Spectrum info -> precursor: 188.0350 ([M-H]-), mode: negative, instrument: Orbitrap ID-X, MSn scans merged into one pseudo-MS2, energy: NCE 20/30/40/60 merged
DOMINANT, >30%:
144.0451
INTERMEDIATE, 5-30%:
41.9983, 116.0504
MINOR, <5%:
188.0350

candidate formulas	C8H9F2NS (-0.5 ppm), C10H7NO3 (-1.7 ppm), C5H8ClN5O (+2.9 ppm)
formula	C10H7NO3
precursor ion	C10H6NO3-
fragments	144.0451 C9H6NO-; 116.0504 C8H6N-; 41.9983 CNO-
class	Organoheterocyclic compounds / Isoquinolines and derivatives
groups	carboxylic acid, benzene ring, pyridine
smiles	O=C(O)c1c[nH]c(=O)c2ccccc12
